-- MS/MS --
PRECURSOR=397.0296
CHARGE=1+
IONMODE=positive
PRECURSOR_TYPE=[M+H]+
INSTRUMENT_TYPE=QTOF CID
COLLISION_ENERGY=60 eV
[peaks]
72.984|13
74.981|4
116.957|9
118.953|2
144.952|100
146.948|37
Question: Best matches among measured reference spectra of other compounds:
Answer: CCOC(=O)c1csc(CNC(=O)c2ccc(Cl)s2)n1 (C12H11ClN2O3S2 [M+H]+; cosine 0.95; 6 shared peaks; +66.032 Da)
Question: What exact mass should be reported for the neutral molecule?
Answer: 396.0217
Question: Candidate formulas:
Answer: C13H17ClN2O6S2 (+1.7 ppm), C11H20Cl2FN2O4PS (-4.9 ppm), C13H12Cl2F2N4O4 (+4.9 ppm), C24H9FO3S (-8.4 ppm), C9H10F5N4O6P (-8.8 ppm); 246 CHNOPSFCl formulas within 10 ppm
Question: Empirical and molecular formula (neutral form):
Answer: C13H17ClN2O6S2
Question: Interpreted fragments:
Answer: 144.952 C5H2ClOS+, 116.957 C4H2ClS+
Question: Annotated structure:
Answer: CS(=O)(=O)N(CC(=O)O)CC1CN(C(=O)c2ccc(Cl)s2)CCO1
